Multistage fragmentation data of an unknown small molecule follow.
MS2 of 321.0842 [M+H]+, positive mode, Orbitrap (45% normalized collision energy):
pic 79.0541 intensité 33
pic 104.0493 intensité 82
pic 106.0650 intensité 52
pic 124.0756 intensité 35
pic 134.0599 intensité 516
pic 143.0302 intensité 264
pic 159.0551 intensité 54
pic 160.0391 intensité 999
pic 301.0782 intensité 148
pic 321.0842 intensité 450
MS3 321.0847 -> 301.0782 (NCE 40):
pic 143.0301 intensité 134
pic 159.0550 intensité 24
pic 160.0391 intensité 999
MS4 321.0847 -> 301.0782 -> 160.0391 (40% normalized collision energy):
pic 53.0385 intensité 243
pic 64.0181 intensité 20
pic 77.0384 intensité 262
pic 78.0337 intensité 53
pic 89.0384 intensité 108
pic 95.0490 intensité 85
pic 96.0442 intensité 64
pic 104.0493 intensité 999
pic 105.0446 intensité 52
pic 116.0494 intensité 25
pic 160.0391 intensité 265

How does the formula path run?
C16H12F3N2O2+ -(FH)-> C16H11F2N2O2+ -(C7H5F2N)-> C9H6NO2+
Formula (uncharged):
C16H11F3N2O2
Propose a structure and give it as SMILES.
n1c(C)ccc2oc(C(=O)Nc3ccc(C(F)(F)F)cc3)cc12
